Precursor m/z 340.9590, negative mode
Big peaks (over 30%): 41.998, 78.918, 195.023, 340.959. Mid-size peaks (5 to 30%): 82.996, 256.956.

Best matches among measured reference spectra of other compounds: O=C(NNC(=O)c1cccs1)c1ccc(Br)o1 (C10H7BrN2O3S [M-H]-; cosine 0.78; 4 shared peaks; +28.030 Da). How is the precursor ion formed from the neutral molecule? [M-H]-. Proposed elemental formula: C12H11BrN2O3S. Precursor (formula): C12H10BrN2O3S-. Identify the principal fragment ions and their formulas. 256.956 C8H6BrN2O3-, 195.023 C8H7N2O2S-, 82.996 C4H3S-, 78.918 Br-, 41.998 CNO-. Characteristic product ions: 78.918 = bromide; 41.998 = cyanate. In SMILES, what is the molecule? O=C(NCCNC(=O)c1cccs1)c1ccc(Br)o1. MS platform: Orbitrap ID-X. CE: merged NCE 20/30/60.
